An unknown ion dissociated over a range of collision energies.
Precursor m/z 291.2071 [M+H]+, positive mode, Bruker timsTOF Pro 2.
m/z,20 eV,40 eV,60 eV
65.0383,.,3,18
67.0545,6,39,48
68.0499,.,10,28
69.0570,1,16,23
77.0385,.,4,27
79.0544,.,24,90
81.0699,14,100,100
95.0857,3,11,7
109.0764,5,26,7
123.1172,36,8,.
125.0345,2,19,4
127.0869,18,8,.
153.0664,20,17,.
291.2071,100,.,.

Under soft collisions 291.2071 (C17H27N2O2+) leads; under hard collisions 81.0699 (C6H9+) leads.
Question: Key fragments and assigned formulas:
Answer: 153.0664 C7H9N2O2+, 127.0869 C6H11N2O+, 125.0345 C5H5N2O2+, 123.1172 C9H15+, 109.0764 C6H9N2+, 95.0857 C7H11+, 81.0699 C6H9+, 79.0544 C6H7+
Question: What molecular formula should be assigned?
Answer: C17H26N2O2
Question: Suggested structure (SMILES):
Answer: N#CCC1(O)CCN(C(=O)CC(C2CCC2)C2CCC2)C1
